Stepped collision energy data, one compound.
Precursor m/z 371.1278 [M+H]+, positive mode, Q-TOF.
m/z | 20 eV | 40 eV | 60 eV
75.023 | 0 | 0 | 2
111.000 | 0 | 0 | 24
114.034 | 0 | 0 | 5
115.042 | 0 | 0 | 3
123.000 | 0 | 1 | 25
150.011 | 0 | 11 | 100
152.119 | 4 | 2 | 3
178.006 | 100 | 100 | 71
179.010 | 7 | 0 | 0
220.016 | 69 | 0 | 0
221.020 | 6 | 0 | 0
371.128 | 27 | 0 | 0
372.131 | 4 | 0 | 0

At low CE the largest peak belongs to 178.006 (C9H5ClNO+); by high CE, 150.011 (C8H5ClN+) is largest.
What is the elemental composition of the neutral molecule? C19H19ClN4O2. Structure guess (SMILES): Cc1onc(-c2ccccc2Cl)c1C(=O)Nc1cc(C2CCCC2)[nH]n1.
